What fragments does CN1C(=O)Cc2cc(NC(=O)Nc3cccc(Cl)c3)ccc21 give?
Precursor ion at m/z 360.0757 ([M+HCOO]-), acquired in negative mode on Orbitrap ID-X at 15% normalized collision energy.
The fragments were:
126.0111 115 C6H5ClN-
161.0715 26 C9H9N2O-
187.0505 999 C10H7N2O2-
314.0696 805 C16H13ClN3O2-
